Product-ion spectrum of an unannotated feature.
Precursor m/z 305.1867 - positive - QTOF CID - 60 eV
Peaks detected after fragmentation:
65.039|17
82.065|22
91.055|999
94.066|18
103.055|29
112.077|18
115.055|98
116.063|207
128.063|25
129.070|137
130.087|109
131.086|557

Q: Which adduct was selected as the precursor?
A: [M+H]+
Q: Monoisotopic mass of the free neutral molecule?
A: 304.1787
Q: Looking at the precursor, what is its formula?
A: C17H25N2O3+
Q: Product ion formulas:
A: 131.086 C10H11+; 116.063 C9H8+; 91.055 C7H7+
Q: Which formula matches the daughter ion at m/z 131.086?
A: C10H11+
Q: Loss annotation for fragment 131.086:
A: C7H14N2O3
Q: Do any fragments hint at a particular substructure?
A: 91.055 = benzyl/tropylium
Q: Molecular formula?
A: C17H24N2O3
Q: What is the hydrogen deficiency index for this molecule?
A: 7
Q: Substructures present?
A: amide; alcohol; tertiary amine; benzene ring; pyrrolidine
Q: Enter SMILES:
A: O=C(CN1CC(O)CC1CO)NC1CCCc2ccccc21
